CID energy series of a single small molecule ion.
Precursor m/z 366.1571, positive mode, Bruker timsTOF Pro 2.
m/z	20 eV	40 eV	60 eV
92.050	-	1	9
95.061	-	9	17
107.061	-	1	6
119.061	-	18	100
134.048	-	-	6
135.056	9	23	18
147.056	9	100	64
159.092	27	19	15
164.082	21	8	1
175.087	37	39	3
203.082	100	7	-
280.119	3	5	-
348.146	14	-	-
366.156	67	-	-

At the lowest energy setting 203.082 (C11H11N2O2+) is the base peak; at the highest, 119.061 (C7H7N2+) is.
Precursor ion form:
[M+H]+
Top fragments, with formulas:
348.146 C19H18N5O2+, 203.082 C11H11N2O2+, 175.087 C10H11N2O+, 164.082 C8H10N3O+, 159.092 C10H11N2+, 147.056 C8H7N2O+, 135.056 C7H7N2O+, 119.061 C7H7N2+
What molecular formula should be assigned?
C19H19N5O3
State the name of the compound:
5-[(4-methyl-1H-pyrazol-1-yl)methyl]-N-[2-(2-oxopyrrolidin-1-yl)phenyl]-1,2-oxazole-3-carboxamide
Structure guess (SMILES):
Cc1cnn(Cc2cc(C(=O)Nc3ccccc3N3CCCC3=O)no2)c1
